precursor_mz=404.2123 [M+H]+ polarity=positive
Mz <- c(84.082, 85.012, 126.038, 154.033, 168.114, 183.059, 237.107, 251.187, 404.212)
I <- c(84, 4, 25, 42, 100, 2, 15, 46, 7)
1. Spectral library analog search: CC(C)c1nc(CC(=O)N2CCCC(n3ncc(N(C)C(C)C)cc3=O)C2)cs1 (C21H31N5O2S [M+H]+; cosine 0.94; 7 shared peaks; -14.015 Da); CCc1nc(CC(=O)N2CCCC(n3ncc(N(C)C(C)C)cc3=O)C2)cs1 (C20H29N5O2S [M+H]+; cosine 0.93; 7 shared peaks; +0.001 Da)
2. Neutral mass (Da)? 403.2042
3. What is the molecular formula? C20H29N5O2S
4. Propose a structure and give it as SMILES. Cc1nc(CC(=O)N2CCCC(n3ncc(N(C)C(C)C)cc3=O)C2)c(C)s1
5. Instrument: Bruker timsTOF Pro 2
6. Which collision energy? 40 eV
7. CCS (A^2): 199.4
